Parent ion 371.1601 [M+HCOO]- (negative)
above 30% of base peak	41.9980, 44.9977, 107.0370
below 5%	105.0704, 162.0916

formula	C19H22N2O3
groups	alcohol, urea, benzene ring
smiles	CCOc1ccc(NC(=O)NCC2(O)Cc3ccccc3C2)cc1
instrument	Orbitrap ID-X
collision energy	NCE 60
